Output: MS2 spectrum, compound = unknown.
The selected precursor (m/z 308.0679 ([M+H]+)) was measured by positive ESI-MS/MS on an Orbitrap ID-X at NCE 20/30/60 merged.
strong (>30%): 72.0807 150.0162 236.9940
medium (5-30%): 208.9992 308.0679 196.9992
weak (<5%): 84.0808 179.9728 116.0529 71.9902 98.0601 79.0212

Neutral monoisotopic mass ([M+H]+): 308.0679 - 1.0073 = 307.0606 Da
Neutral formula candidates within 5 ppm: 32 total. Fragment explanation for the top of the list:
C7H18ClN3O6S +0.5 ppm, 98%
C11H12F3N3O2S +1.3 ppm, 100%
C9H9N9O2S +2.1 ppm, 98%
C9H14F4NO4P +3.1 ppm, 95%
Fragments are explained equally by C11H12F3N3O2S and C9H9N9O2S; identified formula C11H12F3N3O2S (+1.3 ppm, RDBE 6).
Main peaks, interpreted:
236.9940 C7H4F3N2O2S+, loss of pyrrolidine (C4H9N)
208.9992 C6H4F3N2OS+, loss of C5H9NO
196.9992 C5H4F3N2OS+, loss of C6H9NO
179.9728 C5HF3NOS+, loss of C6H12N2O
116.0529 C5H10NS+, loss of C6H3F3N2O2
84.0808 C5H10N+, loss of C6H3F3N2O2S
72.0807 C4H10N+, loss of C7H3F3N2O2S
Annotation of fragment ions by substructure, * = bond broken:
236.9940 *C(=O)CSc1nc(=O)cc(C(F)(F)F)[nH]1
208.9992 *CSc1nc(=O)cc(C(F)(F)F)[nH]1
196.9992 *Sc1nc(=O)cc(C(F)(F)F)[nH]1
72.0807 *N1CCCC1
ID: S(CC(=O)N1CCCC1)c1nc(=O)cc(C(F)(F)F)[nH]1  FORMULA: C11H12F3N3O2S
Positional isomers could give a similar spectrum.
